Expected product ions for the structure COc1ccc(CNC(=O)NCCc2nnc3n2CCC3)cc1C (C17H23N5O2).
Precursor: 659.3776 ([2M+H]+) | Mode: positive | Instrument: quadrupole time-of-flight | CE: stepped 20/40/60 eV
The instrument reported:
135.0807 12 C9H11O+
153.1138 18 C7H13N4+
179.0933 100 C8H11N4O+
330.1937 90 C17H24N5O2+
Collision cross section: 244.8
